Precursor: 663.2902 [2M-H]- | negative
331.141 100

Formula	C16H20N4O4
Instrument	Bruker timsTOF Pro 2
Collision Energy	20 eV
Ccs	240.1
